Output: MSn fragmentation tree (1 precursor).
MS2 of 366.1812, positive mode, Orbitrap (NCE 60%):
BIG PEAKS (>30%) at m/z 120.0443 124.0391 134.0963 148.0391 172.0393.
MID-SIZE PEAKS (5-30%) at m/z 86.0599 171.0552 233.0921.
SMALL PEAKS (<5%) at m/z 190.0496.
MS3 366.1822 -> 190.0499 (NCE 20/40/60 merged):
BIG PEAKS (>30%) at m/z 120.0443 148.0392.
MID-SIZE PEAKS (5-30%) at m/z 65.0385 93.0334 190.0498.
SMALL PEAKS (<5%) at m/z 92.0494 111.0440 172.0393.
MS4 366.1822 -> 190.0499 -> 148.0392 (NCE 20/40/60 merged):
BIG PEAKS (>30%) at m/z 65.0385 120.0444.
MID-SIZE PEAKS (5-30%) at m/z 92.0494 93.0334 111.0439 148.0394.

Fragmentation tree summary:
C21H24N3O3+ -(C11H16N2)-> C10H8NO3+ -(C2H2O)-> C8H6NO2+
{"adduct": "[M+H]+", "formula": "C21H23N3O3", "name": "2-[2-(4-methyl-2-phenylpiperazin-1-yl)-2-oxoethyl]-3,4-dihydro-2H-1,4-benzoxazin-3-one", "smiles": "C1(c2ccccc2)CN(C)CCN1C(=O)CC1Oc2ccccc2NC1=O"}
